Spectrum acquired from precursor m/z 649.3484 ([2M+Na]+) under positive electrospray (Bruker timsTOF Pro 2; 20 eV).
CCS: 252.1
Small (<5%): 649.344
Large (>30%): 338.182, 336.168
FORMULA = C18H23N3O2
